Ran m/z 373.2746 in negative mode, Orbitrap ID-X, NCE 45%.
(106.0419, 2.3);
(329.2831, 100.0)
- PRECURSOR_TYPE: [M-H]-
- Enter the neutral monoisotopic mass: 374.2821
- Molecular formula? C24H38O3
- State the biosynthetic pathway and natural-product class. Polyketides / Aromatic polyketides
- Enter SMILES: CCCCCCC=CCCCCCCCCCc1cccc(O)c1C(=O)O
- Chemical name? Ginkgolic acid C17:1
